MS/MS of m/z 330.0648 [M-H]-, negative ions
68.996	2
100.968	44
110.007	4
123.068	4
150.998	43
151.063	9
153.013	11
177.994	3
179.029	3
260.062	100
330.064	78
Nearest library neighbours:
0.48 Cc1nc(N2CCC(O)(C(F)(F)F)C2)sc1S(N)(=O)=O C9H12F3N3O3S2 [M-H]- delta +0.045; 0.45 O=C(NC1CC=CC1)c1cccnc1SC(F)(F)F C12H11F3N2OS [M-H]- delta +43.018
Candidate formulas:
C12H12F3N5OS (+1.8 ppm), C17H9N5O3 (+4.6 ppm), C12H10ClN9O (+7.2 ppm); 74 CHNOPSFCl formulas within 10 ppm
Neutral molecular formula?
C12H12F3N5OS
Please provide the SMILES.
O=C(NCCCc1nc[nH]n1)c1cccnc1SC(F)(F)F
Instrument:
Bruker timsTOF Pro 2
Energy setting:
stepped 20/40/60 eV
CCS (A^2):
167.8
